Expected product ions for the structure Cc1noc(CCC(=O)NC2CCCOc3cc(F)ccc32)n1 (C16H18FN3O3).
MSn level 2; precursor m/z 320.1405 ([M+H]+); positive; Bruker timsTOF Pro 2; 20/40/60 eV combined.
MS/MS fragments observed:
strong (>30%): 109.0459 [C7H6F+] 165.0720 [C10H10FO+]
medium (5-30%): 125.0407 [C7H6FO+] 137.0769 [C9H10F+] 139.0511 156.0774
weak (<5%): 97.0459 [C6H6F+] 115.0555 117.0708 150.0483
